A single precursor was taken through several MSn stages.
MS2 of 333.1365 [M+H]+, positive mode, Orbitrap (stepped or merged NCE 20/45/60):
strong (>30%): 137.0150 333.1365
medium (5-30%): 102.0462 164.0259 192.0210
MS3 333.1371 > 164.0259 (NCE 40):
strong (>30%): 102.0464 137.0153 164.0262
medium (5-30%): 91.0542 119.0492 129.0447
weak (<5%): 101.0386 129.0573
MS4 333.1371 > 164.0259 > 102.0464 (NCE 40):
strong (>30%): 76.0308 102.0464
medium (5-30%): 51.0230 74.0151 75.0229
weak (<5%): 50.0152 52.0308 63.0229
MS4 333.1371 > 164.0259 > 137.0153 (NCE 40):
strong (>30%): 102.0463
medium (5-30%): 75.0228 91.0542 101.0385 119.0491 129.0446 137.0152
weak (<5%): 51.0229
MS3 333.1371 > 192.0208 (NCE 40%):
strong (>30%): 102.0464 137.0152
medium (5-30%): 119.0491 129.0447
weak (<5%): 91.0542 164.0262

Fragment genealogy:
C18H22ClN2O2+ -(C9H15NO2)-> C9H7ClN+ -(CHN)-> C8H6Cl+
C18H22ClN2O2+ -(C8H15NO)-> C10H7ClNO+
What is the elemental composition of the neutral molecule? C18H21ClN2O2. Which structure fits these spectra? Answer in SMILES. Clc1ccc(-c2nc(CN3CCOC4CCCCC43)co2)cc1.
